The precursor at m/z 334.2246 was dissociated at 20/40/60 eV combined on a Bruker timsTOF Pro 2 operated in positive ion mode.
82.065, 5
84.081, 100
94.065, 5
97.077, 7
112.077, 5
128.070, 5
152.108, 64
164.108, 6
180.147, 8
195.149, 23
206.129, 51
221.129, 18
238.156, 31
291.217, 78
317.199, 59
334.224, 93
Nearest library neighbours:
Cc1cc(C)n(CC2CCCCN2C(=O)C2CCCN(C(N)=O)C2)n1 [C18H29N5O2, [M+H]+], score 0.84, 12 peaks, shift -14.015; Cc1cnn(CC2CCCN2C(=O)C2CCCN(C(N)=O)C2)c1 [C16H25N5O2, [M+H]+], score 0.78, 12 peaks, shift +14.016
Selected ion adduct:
[M+H]+
Determine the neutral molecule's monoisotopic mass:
333.2165
Which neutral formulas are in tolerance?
C14H28FN5O3 (-0.9 ppm), C15H32N3O3P (-2.4 ppm), C17H27N5O2 (+2.5 ppm), C12H25F2N9 (-8.3 ppm), C15H26F3N5 (+9.9 ppm); 13 CHNOPSFCl formulas within 10 ppm
Molecular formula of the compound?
C17H27N5O2
Which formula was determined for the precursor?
C17H28N5O2+
Which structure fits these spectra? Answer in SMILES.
Cc1cc(C)n(CC2CCCN2C(=O)C2CCCN(C(N)=O)C2)n1
